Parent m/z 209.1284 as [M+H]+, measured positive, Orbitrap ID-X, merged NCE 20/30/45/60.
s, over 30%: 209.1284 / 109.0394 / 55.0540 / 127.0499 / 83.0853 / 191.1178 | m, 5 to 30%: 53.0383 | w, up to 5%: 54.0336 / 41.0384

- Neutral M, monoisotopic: 208.1212
- Precursor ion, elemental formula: C11H17N2O2+
- Determine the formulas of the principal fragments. 127.0499 C5H7N2O2+; 109.0394 C5H5N2O+; 55.0540 C4H7+
- Looking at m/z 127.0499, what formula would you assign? C5H7N2O2+
- Which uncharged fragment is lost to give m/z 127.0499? C6H10
- Which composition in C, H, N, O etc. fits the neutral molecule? C11H16N2O2
- What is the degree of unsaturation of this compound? 5
- Annotated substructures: carboxylic acid; pyrazole
- Inferred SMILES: C1CCCC(n2nc(C(=O)O)cc2C)C1
